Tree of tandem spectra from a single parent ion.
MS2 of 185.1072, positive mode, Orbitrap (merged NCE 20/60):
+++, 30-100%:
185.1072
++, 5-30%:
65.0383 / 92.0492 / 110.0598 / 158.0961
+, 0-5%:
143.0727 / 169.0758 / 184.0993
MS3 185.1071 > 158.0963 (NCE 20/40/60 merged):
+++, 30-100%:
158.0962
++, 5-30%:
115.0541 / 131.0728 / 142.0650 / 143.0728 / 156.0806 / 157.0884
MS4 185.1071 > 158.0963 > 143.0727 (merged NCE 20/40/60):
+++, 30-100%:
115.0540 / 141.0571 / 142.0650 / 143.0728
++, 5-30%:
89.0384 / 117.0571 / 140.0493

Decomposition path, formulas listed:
C12H13N2+ -(CHN)-> C11H12N+ -(CH3)-> C10H9N+
Question: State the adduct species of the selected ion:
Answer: [M+H]+
Question: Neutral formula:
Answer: C12H12N2
Question: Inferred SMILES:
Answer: Cc1ccc(-c2ccc(C)cn2)nc1
Question: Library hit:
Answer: 5,5'-Dimethyl-2,2'-bipyridine
